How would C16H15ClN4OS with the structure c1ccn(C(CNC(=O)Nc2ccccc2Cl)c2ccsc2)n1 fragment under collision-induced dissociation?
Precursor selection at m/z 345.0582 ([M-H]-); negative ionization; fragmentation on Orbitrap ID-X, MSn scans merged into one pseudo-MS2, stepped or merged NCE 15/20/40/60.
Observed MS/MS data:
{41.998;10 CNO-, 50.003;6 C3N-, 67.030;5 C3H3N2-, 90.035;41 C6H4N-, 124.022;2 C6H6NS-, 126.011;100 C6H5ClN-, 150.002;6 C7H4NOS-, 169.017;4 C7H6ClN2O-, 218.039;3 C10H8N3OS-, 277.020;2, 345.057;4 C16H14ClN4OS-}
